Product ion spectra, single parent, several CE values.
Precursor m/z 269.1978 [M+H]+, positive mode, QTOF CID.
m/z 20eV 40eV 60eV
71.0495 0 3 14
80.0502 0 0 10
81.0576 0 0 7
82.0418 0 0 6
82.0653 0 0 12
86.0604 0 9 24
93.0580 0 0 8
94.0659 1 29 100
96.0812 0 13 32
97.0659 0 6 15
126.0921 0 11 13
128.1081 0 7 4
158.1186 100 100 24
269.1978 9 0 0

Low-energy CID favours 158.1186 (C8H16NO2+), whereas high-energy CID favours 94.0659 (C6H8N+).
What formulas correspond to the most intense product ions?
158.1186 C8H16NO2+, 126.0921 C7H12NO+, 97.0659 C6H9O+, 96.0812 C6H10N+, 94.0659 C6H8N+, 86.0604 C4H8NO+, 82.0653 C5H8N+, 80.0502 C5H6N+
Neutral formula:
C13H24N4O2
Which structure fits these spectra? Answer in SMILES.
CCn1c(C)nnc1CN1CC(OC)CC1COC
